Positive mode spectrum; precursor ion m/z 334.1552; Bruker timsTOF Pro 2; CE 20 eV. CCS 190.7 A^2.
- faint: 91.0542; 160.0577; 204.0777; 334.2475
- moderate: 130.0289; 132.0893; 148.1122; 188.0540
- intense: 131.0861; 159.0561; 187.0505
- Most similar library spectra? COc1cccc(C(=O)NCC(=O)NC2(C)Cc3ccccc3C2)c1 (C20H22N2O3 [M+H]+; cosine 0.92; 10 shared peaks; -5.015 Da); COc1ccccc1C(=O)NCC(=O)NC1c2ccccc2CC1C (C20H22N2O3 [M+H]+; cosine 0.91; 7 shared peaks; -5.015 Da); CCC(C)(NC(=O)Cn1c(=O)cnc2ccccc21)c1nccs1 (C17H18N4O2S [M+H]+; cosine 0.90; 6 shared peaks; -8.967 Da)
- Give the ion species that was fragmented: [M+H]+
- Formula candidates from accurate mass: C20H19N3O2 (+0.6 ppm), C17H23ClF3N (+2.4 ppm), C17H20FN3O3 (-2.8 ppm); 48 CHNOPSFCl formulas within 10 ppm
- Based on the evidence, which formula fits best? C20H19N3O2
- Which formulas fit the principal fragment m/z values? 187.0505 C10H7N2O2+, 159.0561 C9H7N2O+, 148.1122 C10H14N+, 131.0861 C10H11+, 130.0289 C8H4NO+
- Do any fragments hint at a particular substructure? 91.0542 = benzyl/tropylium
- Which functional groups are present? amide; nitrile; benzene ring
- What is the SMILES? CC1(NC(=O)CNC(=O)c2ccc(C#N)cc2)Cc2ccccc2C1
